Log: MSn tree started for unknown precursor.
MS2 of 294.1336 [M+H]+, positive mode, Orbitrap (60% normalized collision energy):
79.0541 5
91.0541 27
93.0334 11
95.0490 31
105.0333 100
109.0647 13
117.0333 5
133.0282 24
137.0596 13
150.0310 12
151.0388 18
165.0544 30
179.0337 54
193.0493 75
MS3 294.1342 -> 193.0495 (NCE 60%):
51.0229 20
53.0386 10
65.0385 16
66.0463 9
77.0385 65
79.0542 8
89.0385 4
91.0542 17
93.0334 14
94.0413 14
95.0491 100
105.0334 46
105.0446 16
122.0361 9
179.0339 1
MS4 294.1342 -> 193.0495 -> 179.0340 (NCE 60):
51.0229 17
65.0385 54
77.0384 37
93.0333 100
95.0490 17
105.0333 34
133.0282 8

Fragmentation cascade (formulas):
C15H20NO5+ -(C5H11NO)-> C10H9O4+ -(CH2)-> C9H7O4+
Q: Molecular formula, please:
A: C15H19NO5
Q: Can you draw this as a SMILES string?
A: COc1cc(C)c(C(=O)NCC2CCCO2)cc1C(=O)O
